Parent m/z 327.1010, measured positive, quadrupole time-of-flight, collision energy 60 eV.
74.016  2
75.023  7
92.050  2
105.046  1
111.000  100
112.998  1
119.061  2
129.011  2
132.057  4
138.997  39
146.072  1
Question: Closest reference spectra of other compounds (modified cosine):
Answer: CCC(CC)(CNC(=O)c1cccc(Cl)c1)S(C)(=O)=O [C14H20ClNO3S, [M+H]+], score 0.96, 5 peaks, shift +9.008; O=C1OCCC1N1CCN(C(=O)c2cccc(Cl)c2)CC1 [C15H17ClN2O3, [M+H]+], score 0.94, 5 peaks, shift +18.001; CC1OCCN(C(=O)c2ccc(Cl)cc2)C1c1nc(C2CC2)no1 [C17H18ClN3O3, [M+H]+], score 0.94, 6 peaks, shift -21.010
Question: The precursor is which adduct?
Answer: [M+H]+
Question: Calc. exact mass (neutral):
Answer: 326.0934
Question: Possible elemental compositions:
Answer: C10H14F4N6S (+0.1 ppm), C17H15ClN4O (+0.9 ppm), C10H14N8O3S (+8.5 ppm), C8H16F2N8S2 (+9.1 ppm); 79 CHNOPSFCl formulas within 10 ppm
Question: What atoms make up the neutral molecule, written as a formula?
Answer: C17H15ClN4O
Question: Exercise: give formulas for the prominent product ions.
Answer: 111.000 C6H4Cl+; 75.023 C6H3+
Question: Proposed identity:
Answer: 5-[4-(3-chlorobenzoyl)piperazin-1-yl]pyridine-2-carbonitrile
Question: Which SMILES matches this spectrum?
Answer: N#Cc1ccc(N2CCN(C(=O)c3cccc(Cl)c3)CC2)cn1
